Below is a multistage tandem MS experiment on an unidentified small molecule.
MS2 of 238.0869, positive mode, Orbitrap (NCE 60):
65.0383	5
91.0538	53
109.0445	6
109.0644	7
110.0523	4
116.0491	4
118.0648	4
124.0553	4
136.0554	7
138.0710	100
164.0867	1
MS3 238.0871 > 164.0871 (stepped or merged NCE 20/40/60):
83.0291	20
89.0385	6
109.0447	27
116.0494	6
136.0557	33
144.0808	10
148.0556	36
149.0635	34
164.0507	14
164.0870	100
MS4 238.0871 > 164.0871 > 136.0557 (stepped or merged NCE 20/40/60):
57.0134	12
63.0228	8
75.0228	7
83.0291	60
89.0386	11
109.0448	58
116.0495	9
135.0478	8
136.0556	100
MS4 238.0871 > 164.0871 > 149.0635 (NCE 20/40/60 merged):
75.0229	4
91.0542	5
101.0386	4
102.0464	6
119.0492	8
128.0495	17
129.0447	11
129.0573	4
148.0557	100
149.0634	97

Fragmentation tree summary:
C12H13FNO3+ -(C2H2O3)-> C10H11FN+ -(C2H4)-> C8H7FN+
C12H13FNO3+ -(C2H2O3)-> C10H11FN+ -(CH3)-> C9H8FN+
Q: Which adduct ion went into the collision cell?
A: [M+H]+
Q: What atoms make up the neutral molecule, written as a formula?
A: C12H12FNO3
Q: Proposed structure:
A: Cc1ccc(N2CC(C(=O)O)CC2=O)c(F)c1
Q: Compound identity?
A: 1-(2-fluoro-4-methylphenyl)-5-oxopyrrolidine-3-carboxylic acid
